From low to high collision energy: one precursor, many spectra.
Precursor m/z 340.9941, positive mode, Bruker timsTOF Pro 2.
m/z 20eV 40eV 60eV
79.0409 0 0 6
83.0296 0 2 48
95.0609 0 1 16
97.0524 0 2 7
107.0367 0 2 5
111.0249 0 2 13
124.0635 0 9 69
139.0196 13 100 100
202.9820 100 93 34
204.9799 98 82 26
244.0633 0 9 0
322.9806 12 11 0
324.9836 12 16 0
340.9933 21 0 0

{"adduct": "[M+H]+", "formula": "C13H10BrFN2O3", "smiles": "N(C(=O)c1ccc(O)cc1F)c1cn(C)cc(Br)c1=O"}
